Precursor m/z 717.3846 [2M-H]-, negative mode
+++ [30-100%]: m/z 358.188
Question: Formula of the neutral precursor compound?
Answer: C18H25N5O3
Question: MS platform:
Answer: Bruker timsTOF Pro 2
Question: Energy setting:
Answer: 40 eV
Question: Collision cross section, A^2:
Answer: 265.6
